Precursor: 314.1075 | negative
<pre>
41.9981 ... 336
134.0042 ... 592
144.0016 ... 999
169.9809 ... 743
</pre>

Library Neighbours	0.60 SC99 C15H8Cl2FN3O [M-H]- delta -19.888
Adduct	[M-H]-
Neutral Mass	315.1150
Candidate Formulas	C13H19FN3O3P (-0.1 ppm), C14H19ClFN3O2 (-0.7 ppm), C11H22FNO6S (-1.3 ppm), C16H18N3O2P (+3.5 ppm); 18 CHNOPSFCl formulas within 5 ppm
Formula	C14H19ClFN3O2
Precursor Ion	C14H18ClFN3O2-
Diagnostic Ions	41.9981 = cyanate
Smiles	N1(C(=O)Nc2cc(F)cc(Cl)c2)CCN(CC(C)O)CC1
Instrument	Orbitrap ID-X
Collision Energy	60% (normalized)
